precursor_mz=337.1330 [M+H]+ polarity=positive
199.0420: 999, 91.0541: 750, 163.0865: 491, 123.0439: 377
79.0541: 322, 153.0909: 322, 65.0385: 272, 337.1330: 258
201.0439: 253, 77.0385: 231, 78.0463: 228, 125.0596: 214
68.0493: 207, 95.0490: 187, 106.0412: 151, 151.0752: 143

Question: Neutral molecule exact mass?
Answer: 336.1256
Question: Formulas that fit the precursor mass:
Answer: C15H20N4O3S (+0.3 ppm), C15H18ClFN6 (-2.5 ppm), C10H20F4N4O2S (+4.2 ppm); 31 CHNOPSFCl formulas within 5 ppm
Question: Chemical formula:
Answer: C15H20N4O3S
Question: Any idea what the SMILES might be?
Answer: n1ccnn1C1CCN(S(=O)(=O)c2ccc(OCC)c(C)c2)C1
Question: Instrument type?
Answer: Orbitrap ID-X, MSn scans merged into one pseudo-MS2
Question: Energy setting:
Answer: stepped or merged NCE 20/30/40/60
